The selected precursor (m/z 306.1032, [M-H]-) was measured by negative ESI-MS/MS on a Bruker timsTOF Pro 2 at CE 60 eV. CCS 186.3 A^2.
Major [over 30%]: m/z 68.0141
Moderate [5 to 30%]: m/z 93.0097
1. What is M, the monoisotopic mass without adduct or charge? 307.1103
2. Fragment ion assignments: 68.0141 C3H2NO-
3. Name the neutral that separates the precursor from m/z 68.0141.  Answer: C10H14N4OS
4. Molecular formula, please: C13H17N5O2S
5. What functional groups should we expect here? lactam
6. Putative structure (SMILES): CCCN1CC(CNc2nnc(-c3ccon3)s2)CC1=O
